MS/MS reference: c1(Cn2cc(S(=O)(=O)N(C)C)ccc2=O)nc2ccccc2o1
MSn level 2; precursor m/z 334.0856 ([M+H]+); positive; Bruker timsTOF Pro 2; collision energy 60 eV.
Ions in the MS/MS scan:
Abundant (>30%): 77.0386,104.0496,132.0447. Less abundant (5-30%): 102.0340. Low abundance (<5%): 75.0230,78.0338,92.0261,105.0340,130.0400,170.0613.
